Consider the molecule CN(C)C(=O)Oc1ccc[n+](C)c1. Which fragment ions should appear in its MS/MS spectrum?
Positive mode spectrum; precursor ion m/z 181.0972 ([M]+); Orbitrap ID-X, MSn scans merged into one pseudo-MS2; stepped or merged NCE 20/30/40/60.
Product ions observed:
44.0493 2
56.0128 3
72.0440 100
80.0493 5
81.0571 16
109.0520 9
124.0754 29
181.0970 64
